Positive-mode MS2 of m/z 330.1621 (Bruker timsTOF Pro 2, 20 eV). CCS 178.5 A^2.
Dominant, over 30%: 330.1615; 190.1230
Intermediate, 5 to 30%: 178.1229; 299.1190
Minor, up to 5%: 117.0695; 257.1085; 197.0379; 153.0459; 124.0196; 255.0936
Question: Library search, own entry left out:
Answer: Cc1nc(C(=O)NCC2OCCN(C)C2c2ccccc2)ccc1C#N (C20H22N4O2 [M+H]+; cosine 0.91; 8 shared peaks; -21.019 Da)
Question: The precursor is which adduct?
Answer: [M+H]+
Question: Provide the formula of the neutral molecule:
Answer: C18H20FN3O2
Question: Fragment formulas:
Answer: 299.1190 C17H16FN2O2+; 257.1085 C15H14FN2O+; 190.1230 C12H16NO+; 178.1229 C11H16NO+; 117.0695 C9H9+
Question: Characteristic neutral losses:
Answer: CH5N (methylamine) to 299.1190
Question: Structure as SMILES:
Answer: CN1CCOC(CNC(=O)c2ccncc2F)C1c1ccccc1
